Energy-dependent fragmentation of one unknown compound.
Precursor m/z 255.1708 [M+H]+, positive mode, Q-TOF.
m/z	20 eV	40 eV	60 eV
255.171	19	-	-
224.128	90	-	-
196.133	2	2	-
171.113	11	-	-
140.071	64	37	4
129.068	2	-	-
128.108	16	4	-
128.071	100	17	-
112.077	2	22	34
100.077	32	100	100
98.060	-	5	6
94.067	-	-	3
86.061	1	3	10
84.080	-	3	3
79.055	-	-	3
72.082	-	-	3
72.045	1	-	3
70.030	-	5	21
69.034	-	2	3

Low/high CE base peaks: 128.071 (C6H10NO2+) / 100.077 (C5H10NO+).
formula	C13H22N2O3
smiles	CNC(=O)CCCC(=O)N1CCOCC1C1CC1
